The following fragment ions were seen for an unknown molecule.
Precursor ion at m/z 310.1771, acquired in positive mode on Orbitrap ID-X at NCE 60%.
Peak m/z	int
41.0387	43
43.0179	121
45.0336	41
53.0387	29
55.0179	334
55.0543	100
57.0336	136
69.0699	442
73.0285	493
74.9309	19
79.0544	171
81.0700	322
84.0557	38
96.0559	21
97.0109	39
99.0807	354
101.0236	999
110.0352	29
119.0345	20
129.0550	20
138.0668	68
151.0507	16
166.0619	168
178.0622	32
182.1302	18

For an [M+H]+ ion, the uncharged species has mass 310.1771 - 1.0073 = 309.1698 Da.
Of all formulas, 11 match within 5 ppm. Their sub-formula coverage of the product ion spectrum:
C12H24FN3O5 -0.6 ppm, 86%
C13H28NO5P -2.2 ppm, 85%
C15H23N3O4 +3.1 ppm, 99%
C13H25F2N3OS +3.8 ppm, 80%
Taking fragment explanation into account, C15H23N3O4 ranks highest (+3.1 ppm; RDBE 6).
Working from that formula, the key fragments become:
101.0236 C4H5O3+, loss of C11H19N3O
99.0807 C6H11O+, loss of C9H13N3O3
73.0285 C3H5O2+, loss of C12H19N3O2
69.0699 C5H9+, loss of C10H15N3O4
55.0179 C3H3O+, loss of C12H21N3O3
Explained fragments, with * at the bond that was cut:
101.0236 *OC(=O)CCC(*)=O
99.0807 *CC1CCOCC1
73.0285 *C(=O)OCC
These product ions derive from CCOC(=O)CCC(=O)Nc1cnn(CC2CCOCC2)c1, molecular formula C15H23N3O4.
